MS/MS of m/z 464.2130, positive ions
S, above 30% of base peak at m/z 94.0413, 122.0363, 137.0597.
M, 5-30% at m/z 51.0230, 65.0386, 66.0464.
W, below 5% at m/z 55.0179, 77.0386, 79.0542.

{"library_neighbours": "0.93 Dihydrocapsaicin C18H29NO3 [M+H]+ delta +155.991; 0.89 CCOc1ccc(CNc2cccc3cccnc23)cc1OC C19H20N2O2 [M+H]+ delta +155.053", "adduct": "[M+NH4]+", "neutral_mass": "446.1788", "formula": "C20H30O11", "precursor_ion": "C20H34NO11+", "smiles": "CCC(C)(O)C(O)C(=O)OCc1ccc(OC2OC(CO)C(O)C(O)C2O)c(OC)c1", "instrument": "Orbitrap ID-X, MSn scans merged into one pseudo-MS2", "collision_energy": "stepped or merged NCE 15/20/30/40/60"}
